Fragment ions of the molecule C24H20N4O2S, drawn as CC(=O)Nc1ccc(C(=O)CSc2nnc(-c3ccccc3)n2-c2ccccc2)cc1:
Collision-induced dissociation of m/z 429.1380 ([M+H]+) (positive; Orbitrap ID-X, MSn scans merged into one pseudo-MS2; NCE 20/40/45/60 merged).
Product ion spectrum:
77.0385:170 C6H5+
103.0541:213 C8H7+
104.0493:308 C7H6N+
105.0334:264 C7H5O+
106.0650:733 C7H8N+
222.1026:647 C14H12N3+
252.0590:187 C14H10N3S+
429.1376:999 C24H21N4O2S+
